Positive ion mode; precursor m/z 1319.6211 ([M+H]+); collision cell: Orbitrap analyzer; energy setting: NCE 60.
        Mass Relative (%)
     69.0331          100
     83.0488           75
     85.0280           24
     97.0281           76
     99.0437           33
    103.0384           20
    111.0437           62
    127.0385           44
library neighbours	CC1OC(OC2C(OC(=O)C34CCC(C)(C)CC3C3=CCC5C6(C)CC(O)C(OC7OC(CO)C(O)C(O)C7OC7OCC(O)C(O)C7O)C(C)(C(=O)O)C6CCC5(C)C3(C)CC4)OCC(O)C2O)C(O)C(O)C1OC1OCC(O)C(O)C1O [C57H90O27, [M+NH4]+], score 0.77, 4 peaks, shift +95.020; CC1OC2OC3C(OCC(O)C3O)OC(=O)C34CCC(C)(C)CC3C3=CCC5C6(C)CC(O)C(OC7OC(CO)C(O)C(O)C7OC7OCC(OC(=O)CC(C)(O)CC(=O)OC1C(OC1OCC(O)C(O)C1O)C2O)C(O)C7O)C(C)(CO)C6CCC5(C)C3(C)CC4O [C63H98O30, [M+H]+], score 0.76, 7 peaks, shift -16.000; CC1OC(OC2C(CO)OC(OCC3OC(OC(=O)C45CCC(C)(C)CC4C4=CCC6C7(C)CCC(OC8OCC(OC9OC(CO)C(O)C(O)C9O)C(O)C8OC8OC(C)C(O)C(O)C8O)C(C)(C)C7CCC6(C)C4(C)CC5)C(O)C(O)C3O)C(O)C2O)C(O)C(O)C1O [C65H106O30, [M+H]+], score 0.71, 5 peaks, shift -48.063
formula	C63H98O29
fragments	97.0281 C5H5O2+, 83.0488 C5H7O+, 69.0331 C4H5O+
np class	Terpenoids > Triterpenoids
groups	carboxylic acid, ester, alcohol, glycoside
name	Tubeimoside 1
smiles	CC1OC(OC2C(OC(=O)C34C=CC5(C)C(=CCC6C7(C)CC(O)C(OC8OC(CO)C(O)C(O)C8OC8OCC(OC(=O)CC(C)(O)CC(=O)O)C(O)C8O)C(C)(C)C7CCC65C)C3CC(C)(C)CC4)OCC(O)C2OC2OCC(O)C(O)C2O)C(O)C(O)C1O
reported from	Bolbostemma paniculatum
